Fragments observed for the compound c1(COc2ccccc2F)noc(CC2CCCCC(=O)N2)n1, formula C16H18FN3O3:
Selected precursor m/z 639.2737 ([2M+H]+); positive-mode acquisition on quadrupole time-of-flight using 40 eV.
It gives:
320.141:999[C16H19FN3O3+] 112.076:601[C6H10NO+] 209.073:76[C10H10FN2O2+] 189.066:59[C10H9N2O2+] 148.040:43 84.081:25[C5H10N+]
